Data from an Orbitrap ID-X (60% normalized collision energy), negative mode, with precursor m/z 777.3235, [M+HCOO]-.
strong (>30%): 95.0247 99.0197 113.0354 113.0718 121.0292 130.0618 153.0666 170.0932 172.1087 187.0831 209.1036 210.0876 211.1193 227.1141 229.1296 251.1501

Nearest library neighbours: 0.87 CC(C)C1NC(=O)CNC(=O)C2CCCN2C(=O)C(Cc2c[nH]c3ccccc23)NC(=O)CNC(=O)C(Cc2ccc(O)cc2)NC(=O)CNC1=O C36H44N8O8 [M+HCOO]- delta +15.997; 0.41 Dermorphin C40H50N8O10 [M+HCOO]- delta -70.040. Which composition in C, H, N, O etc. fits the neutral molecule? C36H44N8O9. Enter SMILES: CC(C)C1NC(=O)CNC(=O)C2CCCN2C(=O)C(Cc2c[nH]c3ccccc23)NC(=O)CNC(=O)C(C(O)c2ccc(O)cc2)NC(=O)CNC1=O. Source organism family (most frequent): Trichocomaceae.
